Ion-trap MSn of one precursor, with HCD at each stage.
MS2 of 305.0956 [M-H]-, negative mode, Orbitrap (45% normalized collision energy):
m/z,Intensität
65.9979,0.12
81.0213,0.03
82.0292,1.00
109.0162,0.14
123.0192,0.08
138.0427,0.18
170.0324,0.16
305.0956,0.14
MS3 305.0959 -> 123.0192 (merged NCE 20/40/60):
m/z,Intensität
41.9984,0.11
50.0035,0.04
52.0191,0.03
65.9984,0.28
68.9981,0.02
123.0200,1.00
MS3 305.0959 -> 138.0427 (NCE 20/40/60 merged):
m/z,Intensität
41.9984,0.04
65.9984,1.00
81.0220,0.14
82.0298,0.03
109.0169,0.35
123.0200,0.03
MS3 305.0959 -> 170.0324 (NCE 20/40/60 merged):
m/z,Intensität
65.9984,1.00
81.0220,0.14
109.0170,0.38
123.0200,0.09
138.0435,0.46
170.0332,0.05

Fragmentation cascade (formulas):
C15H17N2O3S- -(C10H14OS)-> C5H3N2O2-
C15H17N2O3S- -(C9H11OS)-> C6H6N2O2-
FORMULA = C15H18N2O3S
SMILES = Cc1oncc1C(=O)NCC1(c2cccs2)CCOCC1
